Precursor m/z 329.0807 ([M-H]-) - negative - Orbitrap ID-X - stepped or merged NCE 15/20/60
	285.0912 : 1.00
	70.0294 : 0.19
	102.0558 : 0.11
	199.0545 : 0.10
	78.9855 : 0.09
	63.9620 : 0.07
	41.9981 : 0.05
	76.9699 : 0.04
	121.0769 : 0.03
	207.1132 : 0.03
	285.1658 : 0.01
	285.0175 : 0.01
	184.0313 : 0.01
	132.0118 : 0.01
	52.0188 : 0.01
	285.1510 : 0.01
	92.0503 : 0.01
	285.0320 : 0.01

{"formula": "C13H18N2O6S", "fragments": "285.0912 C12H17N2O4S-; 199.0545 C8H11N2O2S-; 102.0558 C4H8NO2-; 78.9855 CH3O2S-; 70.0294 C3H4NO-", "diagnostic_ions": "41.9981 = cyanate", "rdbe": "6", "groups": "carboxylic acid, amide, methoxy, aniline nitrogen, sulfonamide, benzene ring", "smiles": "c1(CNC(=O)C(C)(OC)C(=O)O)ccccc1NS(C)(=O)=O"}
